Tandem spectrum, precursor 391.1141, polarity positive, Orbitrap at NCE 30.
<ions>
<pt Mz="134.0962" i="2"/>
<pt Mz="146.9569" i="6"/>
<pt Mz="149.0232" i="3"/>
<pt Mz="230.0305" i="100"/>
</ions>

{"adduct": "[M+H]+", "formula": "C19H22N2O3S2", "fragments": "230.0305 C9H12NO2S2+; 146.9569 C4H3O2S2+", "rdbe": "10", "groups": "amide, sulfonamide, benzene ring, piperidine, thiophene", "smiles": "O=C(C1CCCCN1S(=O)(=O)c1cccs1)N1CCc2ccccc2C1"}
